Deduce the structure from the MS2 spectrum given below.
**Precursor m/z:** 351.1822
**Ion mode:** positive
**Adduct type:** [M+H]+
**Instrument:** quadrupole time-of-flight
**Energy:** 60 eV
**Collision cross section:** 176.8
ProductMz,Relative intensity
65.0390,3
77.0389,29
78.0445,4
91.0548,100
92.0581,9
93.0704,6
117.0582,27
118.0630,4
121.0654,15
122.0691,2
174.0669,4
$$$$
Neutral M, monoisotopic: 350.1743
Dominant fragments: 117.0582 C8H7N+, 91.0548 C7H7+, 77.0389 C6H5+
Fragment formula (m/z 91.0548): C7H7+
Q: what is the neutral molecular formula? C20H22N4O2
Which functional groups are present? phenol, methoxy, tertiary amine, benzene ring
Resolved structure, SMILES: COc1ccccc1CN(Cc1c(O)nnn1-c1ccccc1)C1CC1
